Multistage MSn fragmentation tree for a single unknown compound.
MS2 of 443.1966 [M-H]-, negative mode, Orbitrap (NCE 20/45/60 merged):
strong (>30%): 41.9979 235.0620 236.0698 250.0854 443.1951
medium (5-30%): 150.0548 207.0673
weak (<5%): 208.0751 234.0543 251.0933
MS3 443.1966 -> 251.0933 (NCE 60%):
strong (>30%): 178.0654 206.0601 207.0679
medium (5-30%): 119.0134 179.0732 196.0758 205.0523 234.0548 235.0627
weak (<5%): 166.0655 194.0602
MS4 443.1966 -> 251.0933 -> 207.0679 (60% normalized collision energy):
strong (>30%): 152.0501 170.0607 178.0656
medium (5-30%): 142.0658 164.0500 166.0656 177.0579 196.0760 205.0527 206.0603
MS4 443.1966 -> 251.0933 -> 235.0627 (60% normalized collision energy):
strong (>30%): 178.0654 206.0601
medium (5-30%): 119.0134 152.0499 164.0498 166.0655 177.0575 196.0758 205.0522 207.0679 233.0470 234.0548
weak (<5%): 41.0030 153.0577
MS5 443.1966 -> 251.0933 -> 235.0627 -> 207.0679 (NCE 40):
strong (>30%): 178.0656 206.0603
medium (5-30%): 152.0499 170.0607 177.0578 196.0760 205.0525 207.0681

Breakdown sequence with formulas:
C27H27N2O4- -(C11H14NO2)-> C16H13NO2- -(C2H4O)-> C14H9NO-
C27H27N2O4- -(C11H14NO2)-> C16H13NO2- -(CH4)-> C15H9NO2- -(CO)-> C14H9NO-
1. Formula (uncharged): C27H28N2O4
2. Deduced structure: CCOc1ccc(C(CNC(=O)c2ccccc2OC)c2c[nH]c3ccccc23)cc1OC
